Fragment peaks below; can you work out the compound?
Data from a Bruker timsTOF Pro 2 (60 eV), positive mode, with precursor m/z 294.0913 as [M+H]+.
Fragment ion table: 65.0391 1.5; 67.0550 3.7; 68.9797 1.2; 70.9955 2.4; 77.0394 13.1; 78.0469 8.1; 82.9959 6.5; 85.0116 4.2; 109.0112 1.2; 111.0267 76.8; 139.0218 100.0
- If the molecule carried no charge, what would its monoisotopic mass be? 293.0834
- Determine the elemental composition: C13H15N3O3S
- Calc. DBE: 8
- Any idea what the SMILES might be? Cc1scc(C(=O)N2CCOCC2c2ncon2)c1C
- Compound: 4-(4,5-dimethylthiophene-3-carbonyl)-3-(1,2,4-oxadiazol-3-yl)morpholine
